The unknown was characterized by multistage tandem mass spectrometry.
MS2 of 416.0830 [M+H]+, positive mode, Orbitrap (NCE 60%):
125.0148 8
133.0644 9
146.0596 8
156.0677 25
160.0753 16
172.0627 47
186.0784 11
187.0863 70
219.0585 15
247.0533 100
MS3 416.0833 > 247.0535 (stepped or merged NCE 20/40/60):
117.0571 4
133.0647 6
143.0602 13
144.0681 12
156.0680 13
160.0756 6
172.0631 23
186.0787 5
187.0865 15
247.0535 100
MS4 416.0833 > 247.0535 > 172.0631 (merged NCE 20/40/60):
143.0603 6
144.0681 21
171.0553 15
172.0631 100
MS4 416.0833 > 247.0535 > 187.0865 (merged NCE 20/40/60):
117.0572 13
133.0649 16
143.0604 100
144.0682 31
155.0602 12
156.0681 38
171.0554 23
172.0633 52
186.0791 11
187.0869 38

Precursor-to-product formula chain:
C20H19ClN3O3S+ -(C8H8ClNO)-> C12H11N2O2S+ -(C2H3OS)-> C10H8N2O+
C20H19ClN3O3S+ -(C8H8ClNO)-> C12H11N2O2S+ -(COS)-> C11H11N2O+
1. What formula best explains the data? C20H18ClN3O3S
2. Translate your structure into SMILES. COc1ccc(-n2ccnc(SCC(=O)NCc3ccccc3Cl)c2=O)cc1
